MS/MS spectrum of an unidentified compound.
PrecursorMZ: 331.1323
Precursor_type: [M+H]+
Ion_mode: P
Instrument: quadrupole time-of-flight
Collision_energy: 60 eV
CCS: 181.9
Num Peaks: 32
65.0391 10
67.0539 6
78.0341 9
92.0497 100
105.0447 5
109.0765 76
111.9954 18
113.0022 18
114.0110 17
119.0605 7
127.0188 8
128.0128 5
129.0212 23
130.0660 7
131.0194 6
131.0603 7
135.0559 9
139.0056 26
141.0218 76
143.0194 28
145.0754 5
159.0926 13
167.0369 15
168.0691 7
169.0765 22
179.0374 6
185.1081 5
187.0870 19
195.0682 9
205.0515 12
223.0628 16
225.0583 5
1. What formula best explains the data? C17H19ClN4O
2. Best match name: 1-(3-chloropyridin-4-yl)-N-(6-methylpyridin-2-yl)piperidine-4-carboxamide
3. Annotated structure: Cc1cccc(NC(=O)C2CCN(c3ccncc3Cl)CC2)n1
